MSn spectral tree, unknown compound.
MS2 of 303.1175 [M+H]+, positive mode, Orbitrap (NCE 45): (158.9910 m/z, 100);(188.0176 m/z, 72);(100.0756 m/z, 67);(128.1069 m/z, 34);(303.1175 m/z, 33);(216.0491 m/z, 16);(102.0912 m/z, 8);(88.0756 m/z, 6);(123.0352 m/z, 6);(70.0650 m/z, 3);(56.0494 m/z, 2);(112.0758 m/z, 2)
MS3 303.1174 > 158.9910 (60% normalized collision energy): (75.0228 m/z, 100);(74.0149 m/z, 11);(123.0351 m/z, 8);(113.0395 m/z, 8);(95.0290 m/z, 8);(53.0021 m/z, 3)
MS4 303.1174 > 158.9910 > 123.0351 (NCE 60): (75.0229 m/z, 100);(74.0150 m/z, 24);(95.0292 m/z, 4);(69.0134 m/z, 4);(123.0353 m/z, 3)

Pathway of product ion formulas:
C13H20FN2O3S+ -(C7H16N2O)-> C6H4FO2S+
- Suggest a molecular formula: C13H19FN2O3S
- Give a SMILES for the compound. O=S(=O)(NCCCN1CCOCC1)c1ccccc1F
